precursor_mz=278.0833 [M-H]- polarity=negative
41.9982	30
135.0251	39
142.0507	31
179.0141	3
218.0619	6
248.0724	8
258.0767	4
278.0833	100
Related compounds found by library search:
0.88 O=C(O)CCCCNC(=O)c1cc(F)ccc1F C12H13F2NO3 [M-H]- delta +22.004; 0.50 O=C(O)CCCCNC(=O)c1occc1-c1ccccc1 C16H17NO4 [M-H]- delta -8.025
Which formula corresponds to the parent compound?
C14H14FNO4
Fragment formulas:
258.0767 C14H12NO4-; 248.0724 C13H11FNO3-; 218.0619 C12H9FNO2-; 142.0507 C6H8NO3-; 135.0251 C8H4FO-; 41.9982 CNO-
Canonical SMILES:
O=C(NC1(CO)CCOC1)c1cc(F)cc2ccoc12
Instrument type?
Orbitrap ID-X
Which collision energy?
merged NCE 20/30/60
